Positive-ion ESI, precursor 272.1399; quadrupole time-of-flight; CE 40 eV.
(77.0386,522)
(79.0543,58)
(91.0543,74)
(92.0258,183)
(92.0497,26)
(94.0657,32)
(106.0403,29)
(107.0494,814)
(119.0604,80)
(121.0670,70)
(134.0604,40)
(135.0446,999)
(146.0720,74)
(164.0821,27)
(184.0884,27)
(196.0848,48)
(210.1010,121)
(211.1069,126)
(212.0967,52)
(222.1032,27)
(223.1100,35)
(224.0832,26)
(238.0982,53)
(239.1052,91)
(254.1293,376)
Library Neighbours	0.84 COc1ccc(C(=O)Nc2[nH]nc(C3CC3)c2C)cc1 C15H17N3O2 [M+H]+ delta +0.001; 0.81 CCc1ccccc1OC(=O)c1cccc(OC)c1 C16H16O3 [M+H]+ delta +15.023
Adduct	[M+H]+
Formula	C15H17N3O2
Precursor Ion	C15H18N3O2+
Neutral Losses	H2O (water) to 254.1293
Smiles	COc1cccc(C(=O)Nc2[nH]nc(C3CC3)c2C)c1
